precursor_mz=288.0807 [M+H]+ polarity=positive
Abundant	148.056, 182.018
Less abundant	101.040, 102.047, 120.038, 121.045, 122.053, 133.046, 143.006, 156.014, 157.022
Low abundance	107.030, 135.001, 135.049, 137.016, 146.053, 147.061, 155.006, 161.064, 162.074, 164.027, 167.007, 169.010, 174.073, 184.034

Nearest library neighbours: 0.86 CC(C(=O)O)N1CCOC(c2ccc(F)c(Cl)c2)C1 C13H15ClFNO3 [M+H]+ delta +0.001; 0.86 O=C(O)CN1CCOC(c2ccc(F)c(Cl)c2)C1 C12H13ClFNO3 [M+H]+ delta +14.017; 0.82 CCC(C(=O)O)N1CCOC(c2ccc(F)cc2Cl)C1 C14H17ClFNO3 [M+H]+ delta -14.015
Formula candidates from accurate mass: C13H15ClFNO3 (+3.4 ppm), C12H18NO3PS (-3.8 ppm), C6H18ClN7S2 (-6.8 ppm), C7H16ClFN5O2P (+7.0 ppm); 40 CHNOPSFCl formulas within 10 ppm
Which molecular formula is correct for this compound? C13H15ClFNO3
Exercise: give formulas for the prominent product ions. 182.018 C9H6ClFN+; 148.056 C9H7FN+; 143.006 C7H5ClF+
Suggested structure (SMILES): O=C(O)CCN1CCOC(c2ccc(F)c(Cl)c2)C1
Instrument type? Bruker timsTOF Pro 2
Which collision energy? 60 eV
CCS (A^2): 166.7
